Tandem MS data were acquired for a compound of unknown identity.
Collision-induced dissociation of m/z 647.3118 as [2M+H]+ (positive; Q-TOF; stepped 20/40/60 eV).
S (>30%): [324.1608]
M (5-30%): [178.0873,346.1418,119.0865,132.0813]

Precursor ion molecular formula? C40H43N2O6+. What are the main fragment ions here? 324.1608 C20H22NO3+, 178.0873 C10H12NO2+, 119.0865 C9H11+. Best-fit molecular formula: C20H21NO3. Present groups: carboxylic acid, amide, benzene ring. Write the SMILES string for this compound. Cc1ccc(C)c(CC(=O)N2CCC(C(=O)O)c3ccccc32)c1.
